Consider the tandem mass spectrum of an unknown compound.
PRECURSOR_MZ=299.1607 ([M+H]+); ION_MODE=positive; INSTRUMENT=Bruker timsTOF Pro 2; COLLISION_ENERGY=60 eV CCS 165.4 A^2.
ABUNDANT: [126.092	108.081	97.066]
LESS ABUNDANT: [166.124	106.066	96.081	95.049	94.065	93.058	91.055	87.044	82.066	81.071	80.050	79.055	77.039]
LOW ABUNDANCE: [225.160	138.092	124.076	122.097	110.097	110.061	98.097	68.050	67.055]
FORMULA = C14H22N2O5
SMILES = CNC(=O)C12CCOCC1CN(C(=O)C(C)(C)C(=O)O)C2
